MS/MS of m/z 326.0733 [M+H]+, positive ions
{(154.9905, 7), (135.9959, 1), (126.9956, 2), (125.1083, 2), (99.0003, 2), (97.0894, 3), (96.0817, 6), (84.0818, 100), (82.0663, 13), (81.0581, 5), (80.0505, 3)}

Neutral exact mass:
325.0652
Elemental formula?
C14H16ClN3O2S
Q: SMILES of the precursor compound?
N#Cc1ccc(S(=O)(=O)N2CCN3CCCC3C2)cc1Cl
Which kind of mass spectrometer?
Bruker timsTOF Pro 2
CE:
60 eV
Collision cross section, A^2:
177.2
